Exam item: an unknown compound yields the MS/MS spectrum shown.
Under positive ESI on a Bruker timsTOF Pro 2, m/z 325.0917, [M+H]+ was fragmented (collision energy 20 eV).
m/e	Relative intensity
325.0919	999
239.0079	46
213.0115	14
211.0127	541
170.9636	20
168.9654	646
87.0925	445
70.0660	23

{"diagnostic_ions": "70.0660 = pyrrolinium (proline/pyrrolidine immonium)", "formula": "C15H21BrN2O", "smiles": "CCC(Cc1ccccc1Br)C(=O)N1CCC(N)C1", "name": "1-[(3R)-3-aminopyrrolidin-1-yl]-2-[(2-bromophenyl)methyl]butan-1-one"}
